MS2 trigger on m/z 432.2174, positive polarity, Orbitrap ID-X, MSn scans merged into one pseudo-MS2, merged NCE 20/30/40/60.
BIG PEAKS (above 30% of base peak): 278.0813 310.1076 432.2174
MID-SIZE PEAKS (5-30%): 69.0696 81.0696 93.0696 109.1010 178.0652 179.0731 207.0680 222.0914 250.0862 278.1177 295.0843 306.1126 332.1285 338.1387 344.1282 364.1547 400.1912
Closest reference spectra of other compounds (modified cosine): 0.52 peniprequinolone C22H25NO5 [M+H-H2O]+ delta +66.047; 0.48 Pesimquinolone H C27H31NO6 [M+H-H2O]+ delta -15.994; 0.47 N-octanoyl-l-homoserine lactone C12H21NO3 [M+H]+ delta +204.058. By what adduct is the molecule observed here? [M+H-H2O]+. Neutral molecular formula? C27H31NO5. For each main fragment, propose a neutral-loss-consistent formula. 400.1912 C26H26NO3+; 344.1282 C22H18NO3+; 310.1076 C18H16NO4+; 306.1126 C19H16NO3+; 278.0813 C17H12NO3+; 250.0862 C16H12NO2+; 222.0914 C15H12NO+; 81.0696 C6H9+. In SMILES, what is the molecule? COc1ccc(C2(O)c3c(ccc4c3OC(C)(CCC=C(C)C)C=C4)NC(=O)C2OC)cc1.
